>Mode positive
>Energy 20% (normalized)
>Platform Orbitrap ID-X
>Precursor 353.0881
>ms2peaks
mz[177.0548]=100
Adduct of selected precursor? [M+H]+. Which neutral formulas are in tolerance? C9H14ClFN8O4 (-0.7 ppm), C15H14F2N4O2S (+0.8 ppm), C20H17ClN2S (+2.1 ppm), C19H22Cl2S (-3.1 ppm), C16H16O9 (+4.0 ppm); 58 CHNOPSFCl formulas within 5 ppm. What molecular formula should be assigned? C16H16O9. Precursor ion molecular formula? C16H17O9+. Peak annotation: 177.0548 C10H9O3+. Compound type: Coumarins and derivatives / Coumarin glycosides. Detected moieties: carboxylic acid, alcohol, glycoside, benzene ring. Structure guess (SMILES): Cc1cc(=O)oc2cc(OC3OC(C(=O)O)C(O)C(O)C3O)ccc12. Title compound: 4-Methylumbelliferylglucuronide.
